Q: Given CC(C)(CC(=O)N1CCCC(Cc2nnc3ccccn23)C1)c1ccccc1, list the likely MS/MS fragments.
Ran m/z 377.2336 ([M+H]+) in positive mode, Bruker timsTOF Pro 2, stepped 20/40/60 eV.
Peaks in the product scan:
**Dominant (>30%)** 217.146 [C12H17N4+]	377.235 [C23H29N4O+]
**Intermediate (5-30%)** 119.086 [C9H11+]	200.119 [C12H14N3+]	91.055
**Minor (<5%)** 188.119 [C11H14N3+]	133.064
